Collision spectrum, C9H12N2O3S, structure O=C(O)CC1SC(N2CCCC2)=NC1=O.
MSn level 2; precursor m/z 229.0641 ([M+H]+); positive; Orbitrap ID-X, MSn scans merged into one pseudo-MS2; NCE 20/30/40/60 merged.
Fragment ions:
m/z (Th):
43.018 44.979 55.029 58.995 71.990 86.990 97.076 113.017 114.001 114.037 141.012 155.064 183.059 211.053 229.064
rel. int.:
2 6 80 38 36 9 90 6 4 27 8 13 86 100 53
annotation:
[C2H3O+] [CHS+] [C2H3N2+] [C2H3S+] [C2H2NS+] [C3H3OS+] [C5H9N2+] [C4H5N2S+] [C4H4NOS+] [C5H8NS+] [C5H5N2OS+] [C7H11N2S+] [C8H11N2OS+] [C9H11N2O2S+] [C9H13N2O3S+]
